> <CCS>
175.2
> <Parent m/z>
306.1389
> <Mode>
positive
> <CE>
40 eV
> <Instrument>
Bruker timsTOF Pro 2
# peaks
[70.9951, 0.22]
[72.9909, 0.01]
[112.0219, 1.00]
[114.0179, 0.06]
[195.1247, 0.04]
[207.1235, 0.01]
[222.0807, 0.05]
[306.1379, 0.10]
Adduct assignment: [M+H]+
Deduce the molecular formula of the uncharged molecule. C14H19N5OS
Q: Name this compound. N2-[(2-methyl-1,3-thiazol-4-yl)methyl]-N4-(oxan-3-yl)pyrimidine-2,4-diamine
Connectivity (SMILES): Cc1nc(CNc2nccc(NC3CCCOC3)n2)cs1
